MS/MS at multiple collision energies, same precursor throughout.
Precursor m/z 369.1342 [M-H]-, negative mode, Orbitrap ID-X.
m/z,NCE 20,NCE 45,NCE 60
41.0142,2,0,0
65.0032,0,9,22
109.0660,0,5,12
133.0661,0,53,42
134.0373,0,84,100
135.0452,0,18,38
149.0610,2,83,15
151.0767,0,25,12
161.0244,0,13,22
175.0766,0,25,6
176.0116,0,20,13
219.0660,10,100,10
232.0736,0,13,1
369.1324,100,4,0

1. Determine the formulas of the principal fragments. 232.0736 C13H12O4-; 219.0660 C12H11O4-; 176.0116 C9H4O4-; 175.0766 C11H11O2-; 161.0244 C9H5O3-; 151.0767 C9H11O2-; 149.0610 C9H9O2-; 135.0452 C8H7O2-
2. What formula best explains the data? C21H22O6
3. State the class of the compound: Flavans
4. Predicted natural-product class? Shikimates and Phenylpropanoids > Flavonoids
5. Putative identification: 5,7-dihydroxy-2-(4-hydroxy-3-methoxyphenyl)-6-(3-methylbut-2-enyl)-2,3-dihydrochromen-4-one
6. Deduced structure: COc1cc(C2CC(=O)c3c(cc(O)c(CC=C(C)C)c3O)O2)ccc1O
